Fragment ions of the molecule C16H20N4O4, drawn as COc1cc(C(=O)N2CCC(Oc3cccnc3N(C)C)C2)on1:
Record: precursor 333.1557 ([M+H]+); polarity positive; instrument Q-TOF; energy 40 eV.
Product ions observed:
mass | abundance | Annotation
96.0448 | 0.09 | C5H6NO+
98.0242 | 0.02 | C4H4NO2+
109.0523 | 0.05 | 
123.0555 | 0.03 | C6H7N2O+
124.0635 | 0.49 | C6H8N2O+
126.0191 | 0.28 | C5H4NO3+
137.0712 | 0.06 | C7H9N2O+
139.0869 | 1.00 | C7H11N2O+
149.0714 | 0.02 | C8H9N2O+
163.0875 | 0.03 | C9H11N2O+
195.0770 | 0.09 | C9H11N2O3+
Ion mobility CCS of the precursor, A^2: 170.8
